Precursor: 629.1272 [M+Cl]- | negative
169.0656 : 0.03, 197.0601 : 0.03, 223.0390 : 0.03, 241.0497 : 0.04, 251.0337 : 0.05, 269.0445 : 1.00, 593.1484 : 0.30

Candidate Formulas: C27H30O15 (-1.1 ppm), C30H28F2N4O3S2 (+1.2 ppm), C16H32ClF4N6O9P (-2.5 ppm), C23H38Cl2F6O2S2 (-2.8 ppm), C24H31FO16 (-3.1 ppm); 454 CHNOPSFCl formulas within 5 ppm
Formula: C27H30O15
Precursor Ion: C27H30ClO15-
Neutral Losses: ClH (hydrogen chloride) to 593.1484
Name: Oroxin B
Smiles: O=c1cc(-c2ccccc2)oc2cc(OC3OC(COC4OC(CO)C(O)C(O)C4O)C(O)C(O)C3O)c(O)c(O)c12
Instrument: Orbitrap ID-X
Collision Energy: NCE 15/20/60 merged
